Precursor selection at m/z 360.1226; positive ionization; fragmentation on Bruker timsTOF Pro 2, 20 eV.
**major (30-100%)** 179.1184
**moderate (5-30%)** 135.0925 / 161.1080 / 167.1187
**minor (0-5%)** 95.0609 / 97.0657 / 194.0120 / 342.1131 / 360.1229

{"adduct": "[M+H]+", "candidate_formulas": "C14H21N3O6S (+0.6 ppm), C17H18ClN5O2 (+1.2 ppm), C16H23FNO3PS (+9.2 ppm); 88 CHNOPSFCl formulas within 10 ppm", "formula": "C17H18ClN5O2", "fragments": "179.1184 C10H15N2O+; 167.1187 C9H15N2O+; 161.1080 C10H13N2+; 135.0925 C8H11N2+; 97.0657 C6H9O+", "smiles": "Cn1cc(C2OCCCC2CNC(=O)c2ncc(C#N)cc2Cl)cn1", "name": "3-chloro-5-cyano-N-{[(2R,3S)-2-(1-methyl-1H-pyrazol-4-yl)oxan-3-yl]methyl}pyridine-2-carboxamide"}
